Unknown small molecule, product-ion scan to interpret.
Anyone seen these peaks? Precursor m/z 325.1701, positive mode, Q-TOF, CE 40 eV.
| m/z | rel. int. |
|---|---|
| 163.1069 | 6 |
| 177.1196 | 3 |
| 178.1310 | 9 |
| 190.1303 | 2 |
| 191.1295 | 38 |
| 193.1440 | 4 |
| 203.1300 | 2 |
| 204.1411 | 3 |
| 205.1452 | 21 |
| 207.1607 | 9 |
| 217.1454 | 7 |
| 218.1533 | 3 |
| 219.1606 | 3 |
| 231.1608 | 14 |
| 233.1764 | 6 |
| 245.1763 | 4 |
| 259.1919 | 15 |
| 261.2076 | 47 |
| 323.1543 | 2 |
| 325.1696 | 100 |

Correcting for [M+H]+, the parent compound comes out at 325.1701 - 1.0073 = 324.1628 Da.
Mass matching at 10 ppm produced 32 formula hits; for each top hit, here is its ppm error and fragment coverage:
C13H18F2N8 +1.8 ppm, 49%
C15H24N4O2S +2.5 ppm, 84%
C10H22F2N8S -8.6 ppm, 38%
C12H20N8O3 -9.3 ppm, 45%
C15H21FN4O3 +9.4 ppm, 57%
The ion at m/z 261.2076 discriminates the candidates: C15H24N4O2S gives C15H25N4+, while C15H21FN4O3 offers no subformula.
C15H24N4O2S accounts for the largest share of fragment intensity and is selected (+2.5 ppm, RDBE 6).
Annotated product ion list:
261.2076 C15H25N4+, loss of sulfur dioxide (O2S)
259.1919 C15H23N4+, loss of H2O2S
231.1608 C13H19N4+, loss of C2H6O2S
217.1454 C12H17N4+, loss of C3H8O2S
207.1607 C11H19N4+, loss of C4H6O2S
205.1452 C11H17N4+, loss of C4H8O2S
191.1295 C10H15N4+, loss of C5H10O2S
Assign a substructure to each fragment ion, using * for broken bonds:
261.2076 *CCN(CCC(*)C)c1cc(N2CCCCC2)ncn1
259.1919 *CCN(CCC(*)C)c1cc(N2CCCCC2)ncn1
Assigned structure CC1CCN(c2cc(N3CCCCC3)ncn2)CCS1(=O)=O; molecular formula C15H24N4O2S.
